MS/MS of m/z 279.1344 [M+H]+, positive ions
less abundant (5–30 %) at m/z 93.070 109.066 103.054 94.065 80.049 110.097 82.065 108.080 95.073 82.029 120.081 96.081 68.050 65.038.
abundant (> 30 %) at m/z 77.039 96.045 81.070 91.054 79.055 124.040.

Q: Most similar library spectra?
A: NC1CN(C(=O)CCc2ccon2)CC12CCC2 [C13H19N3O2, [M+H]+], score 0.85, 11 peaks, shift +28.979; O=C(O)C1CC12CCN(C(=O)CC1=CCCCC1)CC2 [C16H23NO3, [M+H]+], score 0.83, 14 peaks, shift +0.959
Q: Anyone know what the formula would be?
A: C14H18N2O4
Q: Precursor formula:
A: C14H19N2O4+
Q: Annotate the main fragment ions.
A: 96.045 C5H6NO+, 81.070 C6H9+, 77.039 C6H5+
Q: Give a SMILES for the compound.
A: Cc1cc(CC(=O)N2CCC3(CC2)CC3C(=O)O)no1
Q: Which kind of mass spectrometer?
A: Bruker timsTOF Pro 2
Q: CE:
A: 60 eV
Q: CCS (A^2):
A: 163.5
